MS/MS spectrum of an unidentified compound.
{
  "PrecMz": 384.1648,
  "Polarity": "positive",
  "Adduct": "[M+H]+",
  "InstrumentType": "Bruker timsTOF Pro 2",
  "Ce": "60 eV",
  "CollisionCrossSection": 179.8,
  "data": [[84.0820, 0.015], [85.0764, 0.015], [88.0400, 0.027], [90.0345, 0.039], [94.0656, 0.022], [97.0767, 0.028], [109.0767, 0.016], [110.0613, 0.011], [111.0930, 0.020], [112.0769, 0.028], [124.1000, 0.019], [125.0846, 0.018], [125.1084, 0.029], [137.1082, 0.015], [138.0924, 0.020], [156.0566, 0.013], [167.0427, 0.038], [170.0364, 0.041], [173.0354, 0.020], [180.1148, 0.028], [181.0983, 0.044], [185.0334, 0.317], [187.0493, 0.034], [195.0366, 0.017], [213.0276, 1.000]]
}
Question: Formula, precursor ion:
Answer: C17H21F3N5O2+
Question: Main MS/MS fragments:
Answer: 213.0276 C9H4F3N2O+, 181.0983 C9H13N2O2+
Question: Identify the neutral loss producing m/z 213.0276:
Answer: C8H17N3O
Question: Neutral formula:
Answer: C17H20F3N5O2
Question: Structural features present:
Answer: amide; primary amine; pyridine; piperidine; imidazole; trifluoromethyl
Question: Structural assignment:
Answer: NCCNC(=O)C1CCCN(C(=O)c2c(C(F)(F)F)nc3ccccn23)C1
